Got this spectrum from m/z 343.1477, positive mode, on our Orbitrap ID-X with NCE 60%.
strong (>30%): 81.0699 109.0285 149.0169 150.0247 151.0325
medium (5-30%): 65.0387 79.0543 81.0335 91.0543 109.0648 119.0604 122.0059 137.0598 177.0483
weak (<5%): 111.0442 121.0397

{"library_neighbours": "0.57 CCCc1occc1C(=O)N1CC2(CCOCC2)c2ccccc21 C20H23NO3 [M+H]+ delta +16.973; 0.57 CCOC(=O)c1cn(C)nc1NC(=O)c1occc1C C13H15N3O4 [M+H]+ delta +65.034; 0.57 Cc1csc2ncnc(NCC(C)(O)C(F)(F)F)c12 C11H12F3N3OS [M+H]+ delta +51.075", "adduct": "[M+H]+", "formula": "C19H22N2O2S", "fragments": "151.0325 C7H7N2S+, 150.0247 C7H6N2S+, 149.0169 C7H5N2S+, 109.0285 C6H5O2+, 81.0699 C6H9+", "smiles": "CCC(C)Oc1ccc(OCCSc2nc3ccccc3[nH]2)cc1"}
